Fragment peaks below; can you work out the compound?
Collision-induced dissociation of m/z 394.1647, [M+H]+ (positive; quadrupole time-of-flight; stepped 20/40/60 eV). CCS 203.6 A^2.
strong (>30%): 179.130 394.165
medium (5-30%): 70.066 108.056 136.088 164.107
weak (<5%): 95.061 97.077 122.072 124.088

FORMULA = C18H24ClN5O3
SMILES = COc1cc(NC(=O)CN2CCN(c3cnn(C)c3)CC2)c(OC)cc1Cl
